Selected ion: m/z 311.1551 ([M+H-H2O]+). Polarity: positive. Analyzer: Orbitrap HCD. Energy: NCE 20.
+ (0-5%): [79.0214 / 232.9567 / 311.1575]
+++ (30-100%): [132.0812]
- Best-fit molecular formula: C19H21FN2O2
- Interpreted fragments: 132.0812 C9H10N+
- Can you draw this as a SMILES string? CC(Cc1ccccc1F)NC(=O)NC1Cc2ccccc2C1O
